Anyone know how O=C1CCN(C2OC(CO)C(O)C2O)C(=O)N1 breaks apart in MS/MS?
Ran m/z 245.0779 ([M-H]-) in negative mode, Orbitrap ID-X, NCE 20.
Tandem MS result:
intense: 41.9981 / 84.0087 / 155.0461
moderate: 110.0246 / 112.0401 / 113.0353 / 129.0191 / 129.0669 / 174.0408 / 180.9895 / 245.0778
